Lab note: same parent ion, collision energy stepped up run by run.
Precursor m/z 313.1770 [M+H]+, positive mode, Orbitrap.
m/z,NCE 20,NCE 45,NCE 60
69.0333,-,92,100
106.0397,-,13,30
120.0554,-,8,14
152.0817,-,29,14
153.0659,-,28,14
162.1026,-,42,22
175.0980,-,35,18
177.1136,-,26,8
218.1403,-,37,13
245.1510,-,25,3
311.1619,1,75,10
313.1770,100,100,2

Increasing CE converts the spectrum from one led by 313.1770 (C16H21N6O+) to one led by 69.0333 (C4H5O+).
fragments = 245.1510 C12H17N6+, 162.1026 C9H12N3+, 152.0817 C7H10N3O+, 120.0554 C6H6N3+, 106.0397 C5H4N3+, 69.0333 C4H5O+
formula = C16H20N6O
smiles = O=C(Nc1cnn(-c2ncncc2N2CCCCC2)c1)C1CC1
name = N-{1-[5-(PIPERIDIN-1-YL)PYRIMIDIN-4-YL]-1H-PYRAZOL-4-YL}CYCLOPROPANECARBOXAMIDE
